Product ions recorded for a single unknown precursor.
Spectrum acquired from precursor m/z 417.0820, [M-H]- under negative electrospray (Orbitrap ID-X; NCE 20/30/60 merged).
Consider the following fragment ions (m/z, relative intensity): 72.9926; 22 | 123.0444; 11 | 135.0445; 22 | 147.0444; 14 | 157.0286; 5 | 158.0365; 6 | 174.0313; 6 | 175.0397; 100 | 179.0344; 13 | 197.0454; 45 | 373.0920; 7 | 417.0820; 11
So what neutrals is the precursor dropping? CO2 (carbon dioxide) to 373.0920
Based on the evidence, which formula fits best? C20H18O10
So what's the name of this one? Salvianolic acid D
Putative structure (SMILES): O=C(O)Cc1c(C=CC(=O)OC(Cc2ccc(O)c(O)c2)C(=O)O)ccc(O)c1O
